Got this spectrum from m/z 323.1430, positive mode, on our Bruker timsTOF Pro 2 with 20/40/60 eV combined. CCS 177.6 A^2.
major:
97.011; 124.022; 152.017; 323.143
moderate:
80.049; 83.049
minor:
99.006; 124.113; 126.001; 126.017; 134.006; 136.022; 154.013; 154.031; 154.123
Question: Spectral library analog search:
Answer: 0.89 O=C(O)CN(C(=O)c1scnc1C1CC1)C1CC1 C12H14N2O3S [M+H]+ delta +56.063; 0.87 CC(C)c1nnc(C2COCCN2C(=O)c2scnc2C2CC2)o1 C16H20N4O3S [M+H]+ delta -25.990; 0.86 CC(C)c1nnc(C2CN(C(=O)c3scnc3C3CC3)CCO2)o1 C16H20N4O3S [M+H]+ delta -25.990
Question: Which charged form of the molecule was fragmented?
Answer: [M+H]+
Question: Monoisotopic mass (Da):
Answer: 322.1351
Question: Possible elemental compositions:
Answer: C16H22N2O3S (+1.9 ppm), C10H23N6O2PS (+5.1 ppm), C14H19FN6S (-5.8 ppm), C16H25ClF2S (+7.3 ppm), C16H19FN2O4 (+8.8 ppm); 44 CHNOPSFCl formulas within 10 ppm
Question: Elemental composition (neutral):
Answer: C16H22N2O3S
Question: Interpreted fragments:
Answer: 152.017 C7H6NOS+, 124.113 C8H14N+, 124.022 C6H6NS+, 83.049 C5H7O+, 80.049 C5H6N+
Question: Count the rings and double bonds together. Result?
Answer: 7
Question: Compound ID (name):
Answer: 9-(4-cyclopropyl-1,3-thiazole-5-carbonyl)-7-ethyl-2,6-dioxa-9-azaspiro[4.5]decane
Question: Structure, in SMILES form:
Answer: CCC1CN(C(=O)c2scnc2C2CC2)CC2(CCOC2)O1
